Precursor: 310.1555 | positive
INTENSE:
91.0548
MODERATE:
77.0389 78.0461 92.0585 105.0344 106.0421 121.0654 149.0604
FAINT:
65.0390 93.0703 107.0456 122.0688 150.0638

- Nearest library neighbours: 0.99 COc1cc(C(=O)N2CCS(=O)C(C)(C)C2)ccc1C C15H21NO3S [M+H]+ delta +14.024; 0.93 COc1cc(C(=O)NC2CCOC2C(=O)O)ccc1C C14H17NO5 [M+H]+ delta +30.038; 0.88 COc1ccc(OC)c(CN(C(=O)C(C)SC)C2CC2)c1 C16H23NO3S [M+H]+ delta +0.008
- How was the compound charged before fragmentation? [M+H]+
- Which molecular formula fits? C18H19N3O2
- Assigned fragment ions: 121.0654 C8H9O+; 91.0548 C7H7+; 77.0389 C6H5+
- What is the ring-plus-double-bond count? 11
- In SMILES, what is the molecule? COc1cc(C(=O)N(CCC#N)Cc2ccccn2)ccc1C
- What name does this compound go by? N-(2-cyanoethyl)-3-methoxy-4-methyl-N-[(pyridin-2-yl)methyl]benzamide
- Instrument: Bruker timsTOF Pro 2
- Collision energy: 60 eV
- Collision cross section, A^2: 174.0
